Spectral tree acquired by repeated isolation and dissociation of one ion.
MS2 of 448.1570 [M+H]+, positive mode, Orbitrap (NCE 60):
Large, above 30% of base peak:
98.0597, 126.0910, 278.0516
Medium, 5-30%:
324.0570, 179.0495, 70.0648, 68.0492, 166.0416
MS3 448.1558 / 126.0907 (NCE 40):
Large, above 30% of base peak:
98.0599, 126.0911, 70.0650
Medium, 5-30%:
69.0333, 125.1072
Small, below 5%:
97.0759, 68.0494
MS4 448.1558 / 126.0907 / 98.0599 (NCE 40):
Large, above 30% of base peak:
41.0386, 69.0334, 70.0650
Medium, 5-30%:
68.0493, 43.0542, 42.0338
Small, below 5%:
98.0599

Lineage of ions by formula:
C21H27ClN5O2S+, minus C14H15ClN4OS gives C7H12NO+, minus C2H4 gives C5H8NO+
Q: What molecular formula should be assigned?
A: C21H26ClN5O2S
Q: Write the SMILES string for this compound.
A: O=C(NCCCN1CCCC1=O)c1csc(N2CCN(c3ccc(Cl)cc3)CC2)n1
